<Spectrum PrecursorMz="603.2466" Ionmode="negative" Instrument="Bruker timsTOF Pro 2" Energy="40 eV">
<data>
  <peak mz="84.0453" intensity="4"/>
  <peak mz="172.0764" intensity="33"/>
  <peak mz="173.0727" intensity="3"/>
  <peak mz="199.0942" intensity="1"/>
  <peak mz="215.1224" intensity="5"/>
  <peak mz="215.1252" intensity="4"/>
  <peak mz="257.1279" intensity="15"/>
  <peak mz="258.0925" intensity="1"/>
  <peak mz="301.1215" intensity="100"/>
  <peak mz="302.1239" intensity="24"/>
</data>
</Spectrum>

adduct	[2M-H]-
neutral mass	302.1267
formula	C16H18N2O4
fragments	257.1279 C15H17N2O2-, 172.0764 C11H10NO-, 84.0453 C4H6NO-
rdbe	9
smiles	CC(=O)N1CCC(NC(=O)C2(C(=O)O)CC2)c2ccccc21
name	1-[(1-acetyl-1,2,3,4-tetrahydroquinolin-4-yl)carbamoyl]cyclopropane-1-carboxylic acid
